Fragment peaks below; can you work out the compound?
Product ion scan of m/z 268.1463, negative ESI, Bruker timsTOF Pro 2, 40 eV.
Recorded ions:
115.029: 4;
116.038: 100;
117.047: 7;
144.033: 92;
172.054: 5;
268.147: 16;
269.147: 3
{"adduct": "[M-H]-", "formula": "C16H19N3O", "smiles": "O=C(c1c[nH]c2ncccc12)N(C)C(C1CC1)C1CC1"}
